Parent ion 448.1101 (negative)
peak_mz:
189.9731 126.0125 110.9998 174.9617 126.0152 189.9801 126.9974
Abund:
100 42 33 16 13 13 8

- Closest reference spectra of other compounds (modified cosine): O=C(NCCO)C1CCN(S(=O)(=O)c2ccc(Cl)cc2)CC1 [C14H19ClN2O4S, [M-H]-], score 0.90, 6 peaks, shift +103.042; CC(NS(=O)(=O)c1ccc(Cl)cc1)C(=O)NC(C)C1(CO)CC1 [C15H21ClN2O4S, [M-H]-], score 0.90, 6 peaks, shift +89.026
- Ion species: [M-H]-
- Formula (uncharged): C21H24ClN3O4S
- Give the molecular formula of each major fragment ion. 189.9731 C6H5ClNO2S-, 174.9617 C6H4ClO2S-, 110.9998 C6H4Cl-
- What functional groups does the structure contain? amide, sulfonamide, benzene ring, piperidine, aryl chloride
- Connectivity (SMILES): O=C(CNC(=O)C1CCN(S(=O)(=O)c2ccc(Cl)cc2)CC1)NCc1ccccc1
- Known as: N-benzyl-2-{[1-(4-chlorobenzenesulfonyl)piperidin-4-yl]formamido}acetamide
- MS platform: Bruker timsTOF Pro 2
- Collision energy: 60 eV
- Collision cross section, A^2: 196.8
